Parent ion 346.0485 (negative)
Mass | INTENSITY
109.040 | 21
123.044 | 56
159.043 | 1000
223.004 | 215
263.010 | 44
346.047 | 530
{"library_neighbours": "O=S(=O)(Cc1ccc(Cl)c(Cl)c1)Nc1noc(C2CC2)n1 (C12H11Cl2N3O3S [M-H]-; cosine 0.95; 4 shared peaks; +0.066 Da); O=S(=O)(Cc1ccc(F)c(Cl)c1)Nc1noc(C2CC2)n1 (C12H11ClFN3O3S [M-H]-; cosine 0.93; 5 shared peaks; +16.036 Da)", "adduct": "[M-H]-", "neutral_mass": "347.0551", "formula": "C13H12F3N3O3S", "fragments": "223.004 C8H6F3O2S-, 159.043 C8H6F3-", "smiles": "O=S(=O)(Cc1ccccc1C(F)(F)F)Nc1noc(C2CC2)n1", "instrument": "Bruker timsTOF Pro 2", "collision_energy": "stepped 20/40/60 eV", "ccs": "173.0"}
